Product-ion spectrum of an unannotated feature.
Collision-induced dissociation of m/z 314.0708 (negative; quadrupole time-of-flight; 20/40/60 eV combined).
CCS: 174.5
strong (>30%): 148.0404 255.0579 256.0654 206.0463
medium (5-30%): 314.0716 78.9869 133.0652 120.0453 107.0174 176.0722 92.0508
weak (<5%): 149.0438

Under [M-H]-, neutral M equals 314.0708 + 1.0073 = 315.0781 Da.
Tolerance 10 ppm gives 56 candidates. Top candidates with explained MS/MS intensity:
C12H15FN3O4P -1.1 ppm, 100%
C13H17NO6S +1.3 ppm, 100%
C14H13N5O2S -2.9 ppm, 100%
C14H18FNO2S2 +5.6 ppm, 100%
C10H14F4N3O2P +6.7 ppm, 99%
Both C13H17NO6S and C14H13N5O2S account for the product ions equally. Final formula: C13H17NO6S (+1.3 ppm, RDBE 6).
Fragment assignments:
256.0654 C11H14NO4S-, loss of C2H2O2
255.0579 C11H13NO4S-, loss of C2H3O2
206.0463 C10H8NO4-, loss of C3H8O2S
176.0722 C10H10NO2-, loss of C3H6O4S
148.0404 C8H6NO2-, loss of C5H10O4S
133.0652 C9H9O-, loss of C4H7NO5S
120.0453 C7H6NO-, loss of C6H10O5S
107.0174 C3H7O2S-, loss of C10H9NO4
78.9869 CH3O2S-, loss of C12H13NO4
Fragment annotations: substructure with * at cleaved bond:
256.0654 *Oc1ccc(NC(=O)C(C)S(C)(=O)=O)c(C)c1
255.0579 *Oc1ccc(NC(=O)C(C)S(C)(=O)=O)c(C)c1
206.0463 *C(=O)Nc1ccc(OCC(=O)O)cc1C
176.0722 *Oc1ccc(NC(=O)C(*)C)c(C)c1
Formula C13H17NO6S - structure Cc1cc(OCC(=O)O)ccc1NC(=O)C(C)S(C)(=O)=O.
No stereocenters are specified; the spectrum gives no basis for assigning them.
